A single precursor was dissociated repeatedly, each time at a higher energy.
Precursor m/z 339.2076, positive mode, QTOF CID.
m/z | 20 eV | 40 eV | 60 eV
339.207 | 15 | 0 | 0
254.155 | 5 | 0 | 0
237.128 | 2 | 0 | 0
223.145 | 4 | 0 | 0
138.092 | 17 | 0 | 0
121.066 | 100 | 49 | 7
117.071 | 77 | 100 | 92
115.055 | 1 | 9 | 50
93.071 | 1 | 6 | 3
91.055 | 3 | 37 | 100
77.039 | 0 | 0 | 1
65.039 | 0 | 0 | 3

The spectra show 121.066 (C8H9O+) as the strongest signal at low energy, with 91.055 (C7H7+) taking its place at high energy.
1. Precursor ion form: [M+H]+
2. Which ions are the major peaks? 138.092 C8H12NO+; 121.066 C8H9O+; 117.071 C9H9+; 115.055 C9H7+; 91.055 C7H7+
3. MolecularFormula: C21H26N2O2
4. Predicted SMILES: CCCN(C(=O)NCc1ccccc1OC)C1CCc2ccccc21
